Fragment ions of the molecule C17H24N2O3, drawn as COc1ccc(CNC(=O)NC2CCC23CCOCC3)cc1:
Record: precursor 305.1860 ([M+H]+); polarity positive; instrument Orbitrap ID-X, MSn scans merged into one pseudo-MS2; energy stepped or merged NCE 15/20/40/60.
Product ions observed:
LARGE (> 30 %): 78.046 [C6H6+]; 121.064 [C8H9O+]
MEDIUM (5–30 %): 51.023 [C4H3+]; 65.038 [C5H5+]; 77.038 [C6H5+]; 79.054 [C6H7+]; 81.070 [C6H9+]; 91.054 [C7H7+]; 95.049 [C6H7O+]; 125.096 [C8H13O+]; 142.122 [C8H16NO+]; 305.186 [C17H25N2O3+]
